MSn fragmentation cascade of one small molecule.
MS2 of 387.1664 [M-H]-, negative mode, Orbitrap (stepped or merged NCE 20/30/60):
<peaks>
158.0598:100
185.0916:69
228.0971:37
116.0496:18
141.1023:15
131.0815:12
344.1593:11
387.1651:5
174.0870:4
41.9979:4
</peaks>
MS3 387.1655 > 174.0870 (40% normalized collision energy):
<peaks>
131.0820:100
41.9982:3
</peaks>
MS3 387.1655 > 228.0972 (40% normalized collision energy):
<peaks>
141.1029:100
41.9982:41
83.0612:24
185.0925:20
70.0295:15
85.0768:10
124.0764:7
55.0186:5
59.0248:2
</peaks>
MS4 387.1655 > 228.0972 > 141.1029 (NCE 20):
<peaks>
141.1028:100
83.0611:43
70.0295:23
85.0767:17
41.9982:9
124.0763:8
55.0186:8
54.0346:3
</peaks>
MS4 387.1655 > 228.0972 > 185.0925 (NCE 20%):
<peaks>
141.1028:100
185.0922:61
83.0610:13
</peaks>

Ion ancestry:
C19H23N4O5- -(C10H9NO)-> C9H14N3O4- -(C2HNO3)-> C7H13N2O-
C19H23N4O5- -(C10H9NO)-> C9H14N3O4- -(CHNO)-> C8H13N2O3-
So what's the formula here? C19H24N4O5
What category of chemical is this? Organic acids and derivatives > Carboxylic acids and derivatives > Amino acids, peptides, and analogues
Please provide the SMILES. CC(=O)c1cn(CCC(=O)NC(CCCNC(N)=O)C(=O)O)c2ccccc12
